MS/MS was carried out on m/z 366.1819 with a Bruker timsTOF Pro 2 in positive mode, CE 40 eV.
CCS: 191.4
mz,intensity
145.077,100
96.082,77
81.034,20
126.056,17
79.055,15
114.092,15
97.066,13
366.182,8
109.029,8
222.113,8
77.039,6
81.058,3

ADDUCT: [M+H]+
FORMULA: C21H23N3O3
SMILES: O=C(Cc1ccoc1)NC1CC(Cn2ccnc2-c2ccccc2)CC1O
